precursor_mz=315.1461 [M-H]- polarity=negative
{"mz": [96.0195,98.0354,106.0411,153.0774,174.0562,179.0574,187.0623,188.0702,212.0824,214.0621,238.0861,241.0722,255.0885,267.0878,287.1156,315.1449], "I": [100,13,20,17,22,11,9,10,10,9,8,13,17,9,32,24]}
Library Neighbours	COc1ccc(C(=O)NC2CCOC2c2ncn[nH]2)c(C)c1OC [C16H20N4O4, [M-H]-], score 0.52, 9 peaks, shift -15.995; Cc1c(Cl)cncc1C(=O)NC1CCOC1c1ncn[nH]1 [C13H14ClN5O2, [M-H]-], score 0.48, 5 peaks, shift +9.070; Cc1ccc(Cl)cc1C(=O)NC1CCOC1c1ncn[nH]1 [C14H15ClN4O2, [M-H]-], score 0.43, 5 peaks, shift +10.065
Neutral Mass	316.1535
Candidate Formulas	C16H20N4O3 (-0.5 ppm), C16H28O2S2 (+1.0 ppm), C11H20F4N4O2 (+3.6 ppm), C10H26Cl2N6O (-3.6 ppm); 37 CHNOPSFCl formulas within 10 ppm
Formula	C16H20N4O3
Precursor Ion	C16H19N4O3-
Smiles	c1c(C(=O)NC2CCOC2c2ncn[nH]2)ccc(C)c1OCC
Instrument	Bruker timsTOF Pro 2
Collision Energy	40 eV
Ccs	187.0
